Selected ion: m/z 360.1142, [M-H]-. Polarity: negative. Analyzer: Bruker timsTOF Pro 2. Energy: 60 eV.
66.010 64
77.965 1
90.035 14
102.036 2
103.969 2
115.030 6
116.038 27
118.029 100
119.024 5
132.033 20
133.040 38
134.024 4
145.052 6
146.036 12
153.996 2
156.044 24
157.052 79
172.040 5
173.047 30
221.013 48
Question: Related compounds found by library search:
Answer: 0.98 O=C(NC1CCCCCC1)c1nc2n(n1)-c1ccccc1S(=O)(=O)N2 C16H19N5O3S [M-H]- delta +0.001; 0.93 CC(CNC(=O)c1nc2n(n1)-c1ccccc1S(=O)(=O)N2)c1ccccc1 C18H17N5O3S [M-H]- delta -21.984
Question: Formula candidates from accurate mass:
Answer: C16H16F5N3O (+0.3 ppm), C16H19N5O3S (+1.7 ppm), C14H29Cl2NO3S (-8.4 ppm), C11H23ClF2N5O2P (-8.6 ppm); 87 CHNOPSFCl formulas within 10 ppm
Question: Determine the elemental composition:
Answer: C16H19N5O3S
Question: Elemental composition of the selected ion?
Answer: C16H18N5O3S-
Question: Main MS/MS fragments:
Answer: 221.013 C8H5N4O2S-; 173.047 C8H5N4O-; 157.052 C8H5N4-; 146.036 C7H4N3O-; 145.052 C7H5N4-; 132.033 C5H2N5-; 66.010 C2N3-
Question: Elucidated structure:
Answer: CC1CCC(NC(=O)c2nc3n(n2)-c2ccccc2S(=O)(=O)N3)CC1
